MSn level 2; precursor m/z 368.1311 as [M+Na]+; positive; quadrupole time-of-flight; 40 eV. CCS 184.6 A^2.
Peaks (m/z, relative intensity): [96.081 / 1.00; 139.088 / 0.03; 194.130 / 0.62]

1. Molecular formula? C14H18F3N5O2
2. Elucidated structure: CCc1nnc(CN2CCCCC2c2nnc(CC(F)(F)F)o2)o1
